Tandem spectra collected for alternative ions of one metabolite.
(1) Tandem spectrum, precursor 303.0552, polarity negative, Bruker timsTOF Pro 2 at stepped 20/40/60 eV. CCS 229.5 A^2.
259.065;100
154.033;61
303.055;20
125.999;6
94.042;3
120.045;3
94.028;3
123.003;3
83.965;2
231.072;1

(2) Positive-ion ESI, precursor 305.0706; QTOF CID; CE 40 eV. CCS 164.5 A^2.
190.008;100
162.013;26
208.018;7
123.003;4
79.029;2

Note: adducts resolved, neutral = 304.0625 from 303.0552 as [M-H]-; 304.0633 from 305.0706 as [M+H]+.
- what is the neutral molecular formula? C13H12N4O3S
- Annotate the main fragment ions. from the [M+H]+ precursor, 190.008 C8H4N3OS+, 162.013 C7H4N3S+, 123.003 C5H3N2S+
- Canonical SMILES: O=C(O)C1CCCN1C(=O)c1csc(-c2ncccn2)n1
